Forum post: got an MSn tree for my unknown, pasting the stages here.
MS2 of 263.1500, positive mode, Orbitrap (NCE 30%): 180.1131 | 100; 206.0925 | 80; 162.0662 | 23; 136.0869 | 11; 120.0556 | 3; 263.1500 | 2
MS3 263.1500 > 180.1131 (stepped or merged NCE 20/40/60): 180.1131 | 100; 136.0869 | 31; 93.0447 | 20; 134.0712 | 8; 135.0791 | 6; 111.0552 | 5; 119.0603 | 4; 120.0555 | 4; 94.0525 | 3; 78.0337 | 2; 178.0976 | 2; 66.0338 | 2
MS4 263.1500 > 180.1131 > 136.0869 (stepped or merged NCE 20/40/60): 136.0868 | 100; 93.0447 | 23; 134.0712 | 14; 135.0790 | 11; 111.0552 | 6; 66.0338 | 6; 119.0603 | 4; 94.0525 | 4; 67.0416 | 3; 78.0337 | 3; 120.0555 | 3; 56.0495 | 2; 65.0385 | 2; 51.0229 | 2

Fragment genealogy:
C13H19N4O2+ -(C4H5NO)-> C9H14N3O+ -(C2H4O)-> C7H10N3+
Give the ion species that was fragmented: [M+H]+
From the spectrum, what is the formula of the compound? C13H18N4O2
Predicted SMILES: O=C(Nc1cccnc1N1CCOCC1)NC1CC1
Give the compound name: 3-cyclopropyl-1-[2-(morpholin-4-yl)pyridin-3-yl]urea
